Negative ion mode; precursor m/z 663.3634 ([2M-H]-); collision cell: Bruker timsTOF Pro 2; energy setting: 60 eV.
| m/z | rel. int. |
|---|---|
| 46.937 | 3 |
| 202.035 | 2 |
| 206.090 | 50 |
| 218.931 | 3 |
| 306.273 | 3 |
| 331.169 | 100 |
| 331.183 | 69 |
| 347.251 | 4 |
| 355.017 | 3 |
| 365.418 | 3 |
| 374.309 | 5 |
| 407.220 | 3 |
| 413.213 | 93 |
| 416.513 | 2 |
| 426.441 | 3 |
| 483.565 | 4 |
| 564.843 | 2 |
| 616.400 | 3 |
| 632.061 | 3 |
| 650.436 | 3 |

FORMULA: C17H24N4O3
